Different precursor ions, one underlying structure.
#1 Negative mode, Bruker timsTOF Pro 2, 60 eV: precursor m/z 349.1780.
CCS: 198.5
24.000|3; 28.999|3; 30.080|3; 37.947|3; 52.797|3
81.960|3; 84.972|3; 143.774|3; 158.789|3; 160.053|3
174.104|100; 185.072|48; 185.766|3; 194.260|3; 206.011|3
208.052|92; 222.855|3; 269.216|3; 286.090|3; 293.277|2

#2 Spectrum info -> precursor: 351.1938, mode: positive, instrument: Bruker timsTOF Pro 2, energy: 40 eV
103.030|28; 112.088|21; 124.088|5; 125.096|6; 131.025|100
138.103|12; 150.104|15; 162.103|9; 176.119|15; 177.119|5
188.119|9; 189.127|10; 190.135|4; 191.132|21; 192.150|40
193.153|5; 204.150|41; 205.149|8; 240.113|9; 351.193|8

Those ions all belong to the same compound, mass 350.1853 from 349.1780 as [M-H]-; 350.1865 from 351.1938 as [M+H]+.
Formula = C19H22N6O
Fragments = from the [M-H]- precursor, 185.072 C11H9N2O-, 174.104 C10H12N3-, 160.053 C8H6N3O-, 24.000 C2-
Smiles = CC(C)c1n[nH]c(C2CN(C(=O)c3cnccc3C#N)CC2C2CC2)n1
